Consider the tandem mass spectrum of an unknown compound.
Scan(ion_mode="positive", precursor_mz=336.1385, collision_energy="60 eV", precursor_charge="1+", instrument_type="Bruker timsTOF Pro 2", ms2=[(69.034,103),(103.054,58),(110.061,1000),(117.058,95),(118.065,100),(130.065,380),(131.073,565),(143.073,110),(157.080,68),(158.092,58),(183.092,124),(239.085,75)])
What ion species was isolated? [M+H]+
Formula: C16H21N3O3S
Which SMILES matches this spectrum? CCNS(=O)(=O)c1ccc2c(c1)N(Cc1nc(C)c(C)o1)CC2
